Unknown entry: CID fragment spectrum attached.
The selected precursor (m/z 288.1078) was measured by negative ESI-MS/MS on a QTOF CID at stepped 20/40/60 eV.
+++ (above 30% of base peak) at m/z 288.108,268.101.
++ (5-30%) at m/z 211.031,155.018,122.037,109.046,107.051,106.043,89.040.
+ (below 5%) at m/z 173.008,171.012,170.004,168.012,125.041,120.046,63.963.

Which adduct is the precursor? [M-H]-
Observed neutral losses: FH (hydrogen fluoride) to 268.101
Elemental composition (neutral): C13H20FNO3S
Compound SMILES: Cc1cccc(S(=O)(=O)NC(CO)C(C)(C)C)c1F
